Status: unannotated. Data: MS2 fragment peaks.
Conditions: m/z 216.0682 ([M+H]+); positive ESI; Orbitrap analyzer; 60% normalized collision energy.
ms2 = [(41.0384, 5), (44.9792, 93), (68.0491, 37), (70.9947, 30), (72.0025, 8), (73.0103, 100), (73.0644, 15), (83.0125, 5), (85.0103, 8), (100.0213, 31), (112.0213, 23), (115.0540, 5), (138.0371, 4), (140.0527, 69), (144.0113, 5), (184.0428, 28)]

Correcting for [M+H]+, the parent compound comes out at 216.0682 - 1.0073 = 215.0609 Da.
Formula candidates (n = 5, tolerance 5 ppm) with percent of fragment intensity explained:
C10H6FN5 +0.9 ppm, 11%
C7H15F2NS2 -2.2 ppm, 44%
C9H13NO3S -3.2 ppm, 99%
C7H7F2N5O -4.4 ppm, 17%
The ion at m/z 184.0428 discriminates the candidates: C9H13NO3S gives C8H10NO2S+, while C7H15F2NS2 offers no subformula.
Result: C9H13NO3S explains the most MS/MS signal at -3.2 ppm, RDBE 4.
Going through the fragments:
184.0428 C8H10NO2S+, loss of methanol (CH4O)
144.0113 C5H6NO2S+, loss of C4H8O
140.0527 C7H10NS+, loss of C2H4O3
138.0371 C7H8NS+, loss of C2H6O3
100.0213 C4H6NS+, loss of C5H8O3
73.0644 C4H9O+, loss of C5H5NO2S
41.0384 C3H5+, loss of C6H9NO3S
These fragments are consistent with 2-(2-methoxypropan-2-yl)-4-methyl-1,3-thiazole-5-carboxylic acid, C9H13NO3S (COC(C)(C)c1nc(C)c(C(=O)O)s1).
